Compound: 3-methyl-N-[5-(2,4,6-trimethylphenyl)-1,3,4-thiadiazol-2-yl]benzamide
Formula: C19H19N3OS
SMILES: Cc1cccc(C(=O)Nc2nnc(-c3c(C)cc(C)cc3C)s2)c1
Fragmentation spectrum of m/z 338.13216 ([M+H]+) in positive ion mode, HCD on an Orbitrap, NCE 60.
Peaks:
[146.09608,26] [131.07266,5] [119.05973,17] [119.04879,100](C8H7O+) [109.06445,23] [91.05388,24](C7H7+) [65.03827,2]
